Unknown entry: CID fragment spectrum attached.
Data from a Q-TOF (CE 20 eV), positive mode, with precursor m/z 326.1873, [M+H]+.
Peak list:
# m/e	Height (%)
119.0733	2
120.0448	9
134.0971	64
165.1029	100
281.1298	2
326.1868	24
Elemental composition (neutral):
C19H23N3O2
Substance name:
4-{2-[(2-ethylphenyl)amino]acetamido}-N,N-dimethylbenzamide
Which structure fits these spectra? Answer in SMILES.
CCc1ccccc1NCC(=O)Nc1ccc(C(=O)N(C)C)cc1
